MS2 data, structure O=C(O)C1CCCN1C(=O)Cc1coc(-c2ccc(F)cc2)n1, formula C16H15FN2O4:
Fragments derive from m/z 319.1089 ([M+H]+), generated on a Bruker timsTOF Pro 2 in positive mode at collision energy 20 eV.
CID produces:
319.1098:100 273.1038:68 116.0716:28 70.0660:16 176.0513:8 222.0569:4 204.0455:3 198.0763:2
Collision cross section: 240.5
